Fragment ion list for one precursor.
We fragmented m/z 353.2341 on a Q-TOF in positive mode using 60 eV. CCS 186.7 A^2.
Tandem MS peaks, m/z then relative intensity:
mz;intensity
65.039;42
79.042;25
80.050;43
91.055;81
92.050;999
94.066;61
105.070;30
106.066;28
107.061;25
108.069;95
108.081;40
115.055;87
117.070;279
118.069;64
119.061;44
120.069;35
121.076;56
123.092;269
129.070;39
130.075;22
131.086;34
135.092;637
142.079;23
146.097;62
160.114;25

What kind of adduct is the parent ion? [M+H]+. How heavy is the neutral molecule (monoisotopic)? 352.2263. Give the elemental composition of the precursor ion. C21H29N4O+. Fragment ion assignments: 146.097 C10H12N+; 135.092 C8H11N2+; 123.092 C7H11N2+; 117.070 C9H9+; 115.055 C9H7+; 108.069 C6H8N2+; 92.050 C6H6N+; 91.055 C7H7+. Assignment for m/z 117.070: C9H9+. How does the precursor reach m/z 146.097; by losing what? C11H17N3O. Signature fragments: 91.055 = benzyl/tropylium. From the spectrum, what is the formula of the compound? C21H28N4O. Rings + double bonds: 10. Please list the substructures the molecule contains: aniline nitrogen, urea, benzene ring, pyridine. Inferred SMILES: CN(C)c1ncccc1CNC(=O)N1CCc2ccccc2C(C)(C)C1. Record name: N-{[2-(dimethylamino)pyridin-3-yl]methyl}-1,1-dimethyl-2,3,4,5-tetrahydro-1H-3-benzazepine-3-carboxamide.
